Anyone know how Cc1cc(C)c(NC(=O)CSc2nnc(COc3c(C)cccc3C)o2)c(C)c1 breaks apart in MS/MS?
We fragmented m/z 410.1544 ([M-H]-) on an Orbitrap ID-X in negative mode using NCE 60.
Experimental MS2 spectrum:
(41.998, 19.1) <CNO->
(57.975, 8.9) <CNS->
(113.989, 11.3)
(121.065, 100.0)
